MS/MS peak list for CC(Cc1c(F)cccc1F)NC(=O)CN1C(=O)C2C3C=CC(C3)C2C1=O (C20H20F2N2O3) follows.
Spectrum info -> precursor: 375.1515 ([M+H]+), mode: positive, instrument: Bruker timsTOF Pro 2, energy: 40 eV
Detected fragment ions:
110.0247:81 | 127.0364:100 | 138.0194:12 | 155.0462:16 | 155.0675:12 | 172.0944:7 | 176.0718:8 | 309.1048:9
